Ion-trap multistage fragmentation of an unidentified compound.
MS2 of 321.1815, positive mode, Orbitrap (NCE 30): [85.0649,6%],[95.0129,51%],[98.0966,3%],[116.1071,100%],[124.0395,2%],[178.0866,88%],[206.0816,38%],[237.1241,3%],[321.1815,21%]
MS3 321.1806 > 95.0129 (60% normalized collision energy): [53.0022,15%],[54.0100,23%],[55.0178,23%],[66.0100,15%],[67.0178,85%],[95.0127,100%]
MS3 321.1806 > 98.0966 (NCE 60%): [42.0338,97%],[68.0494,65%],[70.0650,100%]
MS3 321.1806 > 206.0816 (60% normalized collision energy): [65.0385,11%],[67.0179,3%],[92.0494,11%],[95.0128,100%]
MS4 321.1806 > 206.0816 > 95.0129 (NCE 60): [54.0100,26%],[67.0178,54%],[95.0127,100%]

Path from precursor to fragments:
C17H25N2O4+ -(C12H22N2O2)-> C5H3O2+
C17H25N2O4+ -(C11H13NO4)-> C6H12N+
C17H25N2O4+ -(C6H13NO)-> C11H12NO3+ -(C6H9NO)-> C5H3O2+
ADDUCT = [M+H]+
FORMULA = C17H24N2O4
SMILES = CN(CC1CCCO1)C(=O)C1CCN(C(=O)c2ccoc2)CC1
